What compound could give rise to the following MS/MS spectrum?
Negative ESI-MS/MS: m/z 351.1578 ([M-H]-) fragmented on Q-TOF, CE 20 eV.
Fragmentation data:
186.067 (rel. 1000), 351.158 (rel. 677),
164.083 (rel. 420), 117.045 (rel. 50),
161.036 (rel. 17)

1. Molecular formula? C18H20N6O2
2. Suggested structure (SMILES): CN(C)c1nccc(C2CN(C(=O)c3n[nH]c4ccccc34)CCO2)n1
